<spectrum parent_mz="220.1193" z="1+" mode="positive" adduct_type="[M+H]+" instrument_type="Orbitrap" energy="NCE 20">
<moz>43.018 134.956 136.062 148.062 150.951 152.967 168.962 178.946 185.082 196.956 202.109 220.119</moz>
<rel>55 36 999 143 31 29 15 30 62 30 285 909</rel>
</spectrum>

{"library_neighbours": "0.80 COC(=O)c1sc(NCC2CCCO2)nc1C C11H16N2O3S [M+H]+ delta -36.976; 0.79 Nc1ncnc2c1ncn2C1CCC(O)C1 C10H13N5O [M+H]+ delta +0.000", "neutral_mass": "219.1120", "candidate_formulas": "C10H13N5O (+0.1 ppm), C10H21NS2 (+2.2 ppm)", "formula": "C10H13N5O", "precursor_ion": "C10H14N5O+", "fragments": "202.109 C10H12N5+, 185.082 C10H9N4+, 148.062 C6H6N5+, 136.062 C5H6N5+", "class": "Organoheterocyclic compounds > Imidazopyrimidines", "groups": "alcohol; imidazole; pyrimidine", "smiles": "CC(=CCNc1ncnc2nc[nH]c12)CO", "name": "trans-Zeatin"}
